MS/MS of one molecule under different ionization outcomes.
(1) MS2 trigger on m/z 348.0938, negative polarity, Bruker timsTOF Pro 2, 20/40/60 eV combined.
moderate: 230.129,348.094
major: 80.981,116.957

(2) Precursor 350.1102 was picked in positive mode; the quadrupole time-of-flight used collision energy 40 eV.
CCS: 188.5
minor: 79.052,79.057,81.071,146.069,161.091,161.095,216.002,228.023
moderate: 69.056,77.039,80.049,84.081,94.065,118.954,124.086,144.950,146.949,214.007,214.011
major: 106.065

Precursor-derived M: 349.1011 from 348.0938 as [M-H]-; 349.1029 from 350.1102 as [M+H]+.
Formula	C17H20ClN3OS
Fragments	from the [M-H]- precursor, 230.129 C13H16N3O-, 116.957 C4H2ClS-, 80.981 C4HS-
Smiles	CC(c1ccncc1)N1CCC(NC(=O)c2ccc(Cl)s2)CC1
Name	5-chloro-N-{1-[1-(pyridin-4-yl)ethyl]piperidin-4-yl}thiophene-2-carboxamide
